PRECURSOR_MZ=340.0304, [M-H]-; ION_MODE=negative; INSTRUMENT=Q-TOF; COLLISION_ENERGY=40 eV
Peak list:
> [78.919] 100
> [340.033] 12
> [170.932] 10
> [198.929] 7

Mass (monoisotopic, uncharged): 341.0375
Which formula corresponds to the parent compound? C13H16BrN3O3
What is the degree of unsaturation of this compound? 7
Functional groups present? amide; lactam; pyridine; piperazine; aryl bromide
Please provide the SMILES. CN1CCN(C(=O)c2c[nH]c(=O)c(Br)c2)C(C)(C)C1=O
